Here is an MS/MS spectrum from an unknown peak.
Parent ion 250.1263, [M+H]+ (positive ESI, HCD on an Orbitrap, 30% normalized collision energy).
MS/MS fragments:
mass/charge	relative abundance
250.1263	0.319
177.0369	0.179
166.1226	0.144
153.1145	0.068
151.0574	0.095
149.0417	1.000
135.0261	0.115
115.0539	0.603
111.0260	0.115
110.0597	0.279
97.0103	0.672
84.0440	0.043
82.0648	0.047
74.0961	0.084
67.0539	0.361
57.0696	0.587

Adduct [M+H]+ -> M = 250.1263 - 1.0073 = 249.1190 Da
My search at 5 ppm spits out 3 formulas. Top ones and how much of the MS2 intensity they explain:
C14H19NOS +1.2 ppm, 100%
C11H20FNO2S -3.4 ppm, 55%
C9H14F3N5 -4.4 ppm, 25%
The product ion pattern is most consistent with C14H19NOS (mass error +1.2 ppm, RDBE 6).
Candidate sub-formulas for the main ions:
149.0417 C9H9S+, loss of C5H11NO
110.0597 C6H8NO+, loss of C8H12S
97.0103 C5H5S+, loss of C9H15NO
67.0539 C5H7+, loss of C9H13NOS
57.0696 C4H9+, loss of C10H11NOS; butyl cation
Give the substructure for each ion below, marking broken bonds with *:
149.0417 *C=CC=CCc1cccs1
97.0103 *Cc1cccs1
67.0539 *C=CC=CC*
57.0696 *CC(C)C
Pretty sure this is (2E,4E)-N-Isobutyl-6-(2-thienyl)hexa-2,4-dienamide, C14H19NOS, SMILES CC(C)CNC(=O)C=CC=CCc1cccs1.
What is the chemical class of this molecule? Fatty Acyls / Fatty amides
Which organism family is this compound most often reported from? Asteraceae
